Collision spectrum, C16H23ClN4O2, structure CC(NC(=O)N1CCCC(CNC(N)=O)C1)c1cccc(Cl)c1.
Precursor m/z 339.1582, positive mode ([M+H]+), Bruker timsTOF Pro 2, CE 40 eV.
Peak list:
  81.0706; 3 C6H9+
  96.0815; 17 C6H10N+
  98.0971; 15 C6H12N+
  103.0547; 11 C8H7+
  115.1236; 7 C6H15N2+
  124.0762; 4 C7H10NO+
  139.0315; 51 C8H8Cl+
  141.1028; 100 C7H13N2O+
  167.0821; 16 C8H11N2O2+
  184.1084; 8 C8H14N3O2+
CCS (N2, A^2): 183.4
